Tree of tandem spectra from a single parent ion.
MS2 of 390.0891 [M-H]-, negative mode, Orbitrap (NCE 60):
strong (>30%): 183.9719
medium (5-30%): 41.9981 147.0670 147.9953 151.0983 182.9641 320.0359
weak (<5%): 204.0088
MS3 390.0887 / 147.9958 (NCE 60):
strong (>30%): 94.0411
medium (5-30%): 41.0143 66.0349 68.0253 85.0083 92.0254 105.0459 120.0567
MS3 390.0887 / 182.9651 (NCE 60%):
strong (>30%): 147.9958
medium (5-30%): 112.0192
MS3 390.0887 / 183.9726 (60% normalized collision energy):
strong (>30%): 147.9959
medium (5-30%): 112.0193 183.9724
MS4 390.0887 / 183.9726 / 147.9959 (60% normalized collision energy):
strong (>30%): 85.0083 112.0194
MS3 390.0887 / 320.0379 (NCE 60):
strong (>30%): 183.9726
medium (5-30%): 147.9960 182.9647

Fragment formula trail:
C18H18Cl2N5O-, minus C10H15ClN4O gives C8H3ClN-
C18H18Cl2N5O-, minus C10H15N4O gives C8H3Cl2N-
C18H18Cl2N5O-, minus C10H14N4O gives C8H4Cl2N-, minus ClH gives C8H3ClN-
FORMULA	C18H19Cl2N5O
SMILES	CCn1cnnc1C1CCN(C(=O)c2cc3c(Cl)c(Cl)ccc3[nH]2)CC1
